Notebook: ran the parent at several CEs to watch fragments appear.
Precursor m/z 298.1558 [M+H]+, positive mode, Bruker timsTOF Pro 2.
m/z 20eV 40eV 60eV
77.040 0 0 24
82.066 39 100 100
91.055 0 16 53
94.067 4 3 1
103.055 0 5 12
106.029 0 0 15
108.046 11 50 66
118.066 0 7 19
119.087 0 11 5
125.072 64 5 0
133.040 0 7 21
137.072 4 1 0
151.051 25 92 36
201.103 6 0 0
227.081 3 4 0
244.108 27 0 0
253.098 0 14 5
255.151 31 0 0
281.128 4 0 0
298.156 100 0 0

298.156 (C17H20N3O2+) rules the low-energy spectrum, and 82.066 (C5H8N+) rules the high-energy one.
Fragmentation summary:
255.151 C16H19N2O+; 253.098 C15H13N2O2+; 244.108 C13H14N3O2+; 151.051 C7H7N2O2+; 133.040 C7H5N2O+; 125.072 C6H9N2O+; 119.087 C9H11+; 118.066 C8H8N+
Formula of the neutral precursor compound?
C17H19N3O2
Proposed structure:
Cn1cc(C(N)=O)cc1C(=O)Nc1ccc(C2CCC2)cc1
